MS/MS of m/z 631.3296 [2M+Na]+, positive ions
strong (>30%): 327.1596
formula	C16H21FN4O
fragments	327.1596 C16H21FN4NaO+
instrument	Bruker timsTOF Pro 2
collision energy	40 eV
ccs	245.2
